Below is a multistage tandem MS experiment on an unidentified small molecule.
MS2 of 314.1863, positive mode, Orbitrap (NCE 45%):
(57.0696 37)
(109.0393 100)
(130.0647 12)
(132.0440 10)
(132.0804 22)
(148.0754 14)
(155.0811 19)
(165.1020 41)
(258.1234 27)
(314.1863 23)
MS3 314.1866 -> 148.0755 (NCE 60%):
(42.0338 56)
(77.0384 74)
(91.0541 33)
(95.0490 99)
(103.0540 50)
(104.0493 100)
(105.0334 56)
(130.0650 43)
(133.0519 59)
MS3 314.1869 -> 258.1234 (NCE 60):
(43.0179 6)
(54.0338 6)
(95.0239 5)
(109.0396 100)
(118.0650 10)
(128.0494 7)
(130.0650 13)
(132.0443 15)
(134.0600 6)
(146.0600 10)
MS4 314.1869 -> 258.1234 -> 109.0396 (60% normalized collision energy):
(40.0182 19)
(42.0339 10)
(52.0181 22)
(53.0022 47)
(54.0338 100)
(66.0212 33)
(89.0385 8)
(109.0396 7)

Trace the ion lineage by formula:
C18H24N3O2+ -(C9H14N2O)-> C9H10NO+
C18H24N3O2+ -(C4H8)-> C14H16N3O2+ -(C9H11NO)-> C5H5N2O+
Q: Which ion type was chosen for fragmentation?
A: [M+H]+
Q: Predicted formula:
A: C18H23N3O2
Q: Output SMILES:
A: Cn1nc(C(C)(C)C)cc1C(=O)N1CC(CO)c2ccccc21
